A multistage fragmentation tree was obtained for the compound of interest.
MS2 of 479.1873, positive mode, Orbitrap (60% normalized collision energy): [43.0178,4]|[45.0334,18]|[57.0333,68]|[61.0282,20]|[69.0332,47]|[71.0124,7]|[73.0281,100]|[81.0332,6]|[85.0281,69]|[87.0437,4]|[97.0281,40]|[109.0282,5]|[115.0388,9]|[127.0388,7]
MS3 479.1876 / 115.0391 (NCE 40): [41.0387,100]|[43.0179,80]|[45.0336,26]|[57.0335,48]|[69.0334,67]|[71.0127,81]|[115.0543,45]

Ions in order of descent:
C19H31N2O12+, minus C14H24N2O9 gives C5H7O3+
PRECURSOR_TYPE: [M+NH4]+
Formula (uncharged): C19H27NO12
Predicted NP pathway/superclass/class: Shikimates and Phenylpropanoids > Phenylethanoids (C6-C2)
Suggested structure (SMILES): O=[N+]([O-])CCc1ccc(OC2OC(COC3OCC(O)C(O)C3O)C(O)C(O)C2O)cc1
Chemical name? Thalictricoside
Which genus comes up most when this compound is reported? Sagittaria
